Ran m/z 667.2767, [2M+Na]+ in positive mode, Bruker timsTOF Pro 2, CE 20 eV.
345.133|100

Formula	C18H18N4O2
Precursor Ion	C36H36N8NaO4+
